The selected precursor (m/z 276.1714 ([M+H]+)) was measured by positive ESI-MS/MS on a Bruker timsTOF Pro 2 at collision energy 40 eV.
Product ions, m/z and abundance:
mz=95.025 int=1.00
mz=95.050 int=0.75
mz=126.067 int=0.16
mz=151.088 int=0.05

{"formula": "C15H21N3O2", "smiles": "Cc1occc1CN(C)C(=O)c1cnn(C(C)(C)C)c1", "name": "1-tert-butyl-N-methyl-N-[(2-methylfuran-3-yl)methyl]-1H-pyrazole-4-carboxamide"}
